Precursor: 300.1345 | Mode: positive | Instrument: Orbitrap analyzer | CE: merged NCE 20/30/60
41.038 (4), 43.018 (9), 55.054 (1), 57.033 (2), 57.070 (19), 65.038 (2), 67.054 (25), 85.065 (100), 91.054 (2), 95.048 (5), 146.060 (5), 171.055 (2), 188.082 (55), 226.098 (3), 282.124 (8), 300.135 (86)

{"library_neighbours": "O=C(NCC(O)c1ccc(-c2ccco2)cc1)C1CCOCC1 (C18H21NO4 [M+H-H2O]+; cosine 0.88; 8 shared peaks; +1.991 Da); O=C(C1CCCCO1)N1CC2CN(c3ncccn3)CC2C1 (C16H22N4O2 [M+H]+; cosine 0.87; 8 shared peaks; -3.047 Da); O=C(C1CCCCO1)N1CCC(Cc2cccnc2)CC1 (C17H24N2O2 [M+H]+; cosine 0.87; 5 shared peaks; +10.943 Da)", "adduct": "[M+H]+", "neutral_mass": "299.1270", "formula": "C16H17N3O3", "fragments": "188.082 C10H10N3O+, 85.065 C5H9O+, 67.054 C5H7+", "name": "N-(5-phenoxypyrimidin-2-yl)oxane-2-carboxamide", "smiles": "O=C(Nc1ncc(Oc2ccccc2)cn1)C1CCCCO1"}
